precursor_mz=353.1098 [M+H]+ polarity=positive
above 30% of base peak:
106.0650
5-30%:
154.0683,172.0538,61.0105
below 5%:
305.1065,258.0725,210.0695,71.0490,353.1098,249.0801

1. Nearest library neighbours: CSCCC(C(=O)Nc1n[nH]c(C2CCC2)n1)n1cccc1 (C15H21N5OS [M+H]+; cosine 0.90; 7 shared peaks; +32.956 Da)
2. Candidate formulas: C15H20N4O2S2 (-0.7 ppm), C15H26ClO3PS (-1.0 ppm), C10H21FO12 (+2.3 ppm), C8H23ClFN6O2PS (+3.4 ppm); 56 CHNOPSFCl formulas within 5 ppm
3. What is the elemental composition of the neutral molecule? C15H20N4O2S2
4. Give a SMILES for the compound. CSCCC(C(=O)Nc1nnc(C2CCCO2)s1)n1cccc1
5. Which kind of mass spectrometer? Orbitrap ID-X
6. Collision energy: NCE 30%
